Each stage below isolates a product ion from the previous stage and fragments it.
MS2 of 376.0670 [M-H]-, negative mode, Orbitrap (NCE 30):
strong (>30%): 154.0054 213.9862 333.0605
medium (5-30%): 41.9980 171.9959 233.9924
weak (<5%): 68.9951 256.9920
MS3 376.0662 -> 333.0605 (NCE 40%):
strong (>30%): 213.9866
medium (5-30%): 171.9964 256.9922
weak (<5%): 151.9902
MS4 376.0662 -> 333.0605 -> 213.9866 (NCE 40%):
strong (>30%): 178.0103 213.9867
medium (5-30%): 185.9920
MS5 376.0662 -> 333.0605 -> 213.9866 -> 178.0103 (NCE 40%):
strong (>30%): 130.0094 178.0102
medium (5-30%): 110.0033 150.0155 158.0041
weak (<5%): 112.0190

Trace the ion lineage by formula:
C15H14ClF3N3O3- -(CHNO)-> C14H13ClF3N2O2-
Determine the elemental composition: C15H15ClF3N3O3. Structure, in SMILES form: CCCCN1C(=O)NC(NC(=O)c2cccc(Cl)c2)(C(F)(F)F)C1=O.
